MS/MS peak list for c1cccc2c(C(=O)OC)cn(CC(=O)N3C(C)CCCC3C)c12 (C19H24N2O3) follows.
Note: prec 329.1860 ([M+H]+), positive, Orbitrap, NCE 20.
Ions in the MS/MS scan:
| m/z | rel. int. | ion |
|---|---|---|
| 188.0703 | 36 | C11H10NO2+ |
| 201.0655 | 13 | C11H9N2O2+ |
| 227.0812 | 2 | C13H11N2O2+ |
| 297.1596 | 100 | C18H21N2O2+ |
| 329.1856 | 8 | C19H25N2O3+ |
